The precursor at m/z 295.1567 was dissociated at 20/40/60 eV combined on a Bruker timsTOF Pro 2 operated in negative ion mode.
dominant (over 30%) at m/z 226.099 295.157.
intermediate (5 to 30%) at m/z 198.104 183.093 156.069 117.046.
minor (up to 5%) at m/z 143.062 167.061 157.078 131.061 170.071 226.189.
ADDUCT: [M-H]-
NEUTRAL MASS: 296.1637
FORMULA: C17H20N4O
FRAGMENTS: 226.099 C13H12N3O-; 198.104 C12H12N3-; 183.093 C12H11N2-; 156.069 C10H8N2-; 117.046 C7H5N2-
SMILES: CC(C)(C#N)C(=O)N1CCCCC1c1nc2ccccc2[nH]1
NAME: 3-[2-(1H-1,3-benzodiazol-2-yl)piperidin-1-yl]-2,2-dimethyl-3-oxopropanenitrile
